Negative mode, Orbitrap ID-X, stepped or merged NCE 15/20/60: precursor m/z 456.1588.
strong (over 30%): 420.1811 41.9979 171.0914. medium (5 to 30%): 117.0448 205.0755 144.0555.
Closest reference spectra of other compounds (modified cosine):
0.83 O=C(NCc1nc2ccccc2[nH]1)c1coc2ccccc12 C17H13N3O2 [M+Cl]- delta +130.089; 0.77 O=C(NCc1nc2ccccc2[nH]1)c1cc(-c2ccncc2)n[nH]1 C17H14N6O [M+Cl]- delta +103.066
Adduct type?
[M+Cl]-
What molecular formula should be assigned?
C26H23N5O
Interpreted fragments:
420.1811 C26H22N5O-; 205.0755 C14H9N2-; 171.0914 C11H11N2-; 117.0448 C7H5N2-; 41.9979 CNO-
functional_groups:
amide, benzene ring, pyridine, imidazole
In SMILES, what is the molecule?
CC(C)C(NC(=O)c1cc(-c2cccnc2)nc2ccccc12)c1nc2ccccc2[nH]1
